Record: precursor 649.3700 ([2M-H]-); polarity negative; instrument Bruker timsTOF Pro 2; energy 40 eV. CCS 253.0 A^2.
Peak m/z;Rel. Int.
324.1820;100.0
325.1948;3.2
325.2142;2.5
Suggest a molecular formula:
C17H27NO5
Which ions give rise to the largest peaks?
324.1820 C17H26NO5-
